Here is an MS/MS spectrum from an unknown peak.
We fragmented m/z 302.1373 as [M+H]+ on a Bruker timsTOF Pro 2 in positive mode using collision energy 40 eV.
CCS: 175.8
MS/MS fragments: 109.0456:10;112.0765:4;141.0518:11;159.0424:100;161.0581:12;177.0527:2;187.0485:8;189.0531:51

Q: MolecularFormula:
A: C15H18F3NO2
Q: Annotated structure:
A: C1(CNC(=O)COc2ccc(C(F)(F)F)cc2C)CCC1
